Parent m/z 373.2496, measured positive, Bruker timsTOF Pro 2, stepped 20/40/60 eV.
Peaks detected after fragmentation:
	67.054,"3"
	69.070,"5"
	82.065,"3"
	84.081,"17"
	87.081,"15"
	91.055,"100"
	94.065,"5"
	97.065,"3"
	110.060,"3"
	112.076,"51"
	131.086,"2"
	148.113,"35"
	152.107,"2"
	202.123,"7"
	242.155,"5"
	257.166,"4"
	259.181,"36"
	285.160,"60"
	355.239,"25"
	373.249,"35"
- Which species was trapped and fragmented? [M+H]+
- What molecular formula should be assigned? C22H32N2O3
- Which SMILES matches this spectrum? CC(C)C(C)(O)C(=O)N1CCC(C(=O)N(Cc2ccccc2)C2CC2)CC1
